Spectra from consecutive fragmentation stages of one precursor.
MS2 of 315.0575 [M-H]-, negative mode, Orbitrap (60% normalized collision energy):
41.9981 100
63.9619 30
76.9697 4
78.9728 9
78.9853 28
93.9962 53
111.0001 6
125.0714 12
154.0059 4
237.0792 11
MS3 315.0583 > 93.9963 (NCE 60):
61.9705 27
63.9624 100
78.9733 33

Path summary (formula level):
C13H16ClN2O3S- -(C12H12ClNO)-> CH4NO2S-
FORMULA: C13H17ClN2O3S
SMILES: c1ccc(C(=O)NC2CCCN(S(C)(=O)=O)C2)cc1Cl
